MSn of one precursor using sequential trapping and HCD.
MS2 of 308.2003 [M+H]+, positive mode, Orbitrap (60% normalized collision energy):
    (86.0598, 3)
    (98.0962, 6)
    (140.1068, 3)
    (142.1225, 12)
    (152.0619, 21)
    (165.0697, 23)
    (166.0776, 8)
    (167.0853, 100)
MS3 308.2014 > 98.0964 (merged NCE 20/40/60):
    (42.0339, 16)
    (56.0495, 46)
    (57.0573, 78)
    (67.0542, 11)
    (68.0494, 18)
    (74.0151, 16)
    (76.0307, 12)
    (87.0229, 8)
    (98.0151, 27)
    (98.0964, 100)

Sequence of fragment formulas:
C21H26NO+ -(C15H14O)-> C6H12N+
1. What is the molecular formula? C21H25NO
2. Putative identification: benztropine
3. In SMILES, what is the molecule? CN1C2CCC1CC(OC(c1ccccc1)c1ccccc1)C2
